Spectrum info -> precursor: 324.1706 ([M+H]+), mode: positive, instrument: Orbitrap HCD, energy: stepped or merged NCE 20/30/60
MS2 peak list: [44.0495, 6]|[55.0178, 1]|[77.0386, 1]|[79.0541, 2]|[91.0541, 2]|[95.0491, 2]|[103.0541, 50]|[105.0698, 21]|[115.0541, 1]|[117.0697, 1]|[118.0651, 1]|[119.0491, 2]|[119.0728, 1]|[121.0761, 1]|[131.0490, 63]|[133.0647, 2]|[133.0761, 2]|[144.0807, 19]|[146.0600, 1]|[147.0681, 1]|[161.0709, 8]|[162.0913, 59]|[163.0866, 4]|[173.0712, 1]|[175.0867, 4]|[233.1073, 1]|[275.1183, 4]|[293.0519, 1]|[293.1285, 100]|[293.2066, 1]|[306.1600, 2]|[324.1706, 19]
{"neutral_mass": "323.1634", "precursor_ion": "C19H22N3O2+", "fragments": "293.1285 C18H17N2O2+; 162.0913 C10H12NO+; 131.0490 C9H7O+", "neutral_losses": "CH5N (methylamine) to 293.1285", "formula": "C19H21N3O2", "rdbe": "11", "groups": "amide, lactam, secondary amine, benzene ring", "smiles": "CNCCc1ccccc1C(=O)Nc1ccc2c(c1)CCC(=O)N2"}
